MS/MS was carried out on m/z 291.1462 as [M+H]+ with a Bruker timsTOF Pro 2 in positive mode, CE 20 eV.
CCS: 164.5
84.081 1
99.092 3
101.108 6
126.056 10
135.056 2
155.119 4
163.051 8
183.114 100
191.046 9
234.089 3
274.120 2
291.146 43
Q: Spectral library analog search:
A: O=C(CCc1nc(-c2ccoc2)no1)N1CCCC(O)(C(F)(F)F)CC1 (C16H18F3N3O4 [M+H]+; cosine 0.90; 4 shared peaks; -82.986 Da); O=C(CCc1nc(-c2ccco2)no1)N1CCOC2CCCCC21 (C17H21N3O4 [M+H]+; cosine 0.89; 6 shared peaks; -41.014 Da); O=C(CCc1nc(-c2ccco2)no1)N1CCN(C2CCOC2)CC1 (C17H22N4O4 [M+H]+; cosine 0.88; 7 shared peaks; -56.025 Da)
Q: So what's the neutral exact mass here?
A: 290.1379
Q: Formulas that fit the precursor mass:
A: C9H21F3N4OS (+0.4 ppm), C14H18N4O3 (+3.6 ppm), C8H20F2N4O5 (-4.3 ppm), C12H15FN8 (-5.0 ppm), C11H22ClF3N2O (+5.7 ppm); 20 CHNOPSFCl formulas within 10 ppm
Q: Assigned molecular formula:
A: C14H18N4O3
Q: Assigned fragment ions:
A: 191.046 C9H7N2O3+, 163.051 C8H7N2O2+, 155.119 C8H15N2O+, 101.108 C5H13N2+
Q: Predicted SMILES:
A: c1(-c2noc(CCC(=O)N3CCNCC3C)n2)ccoc1
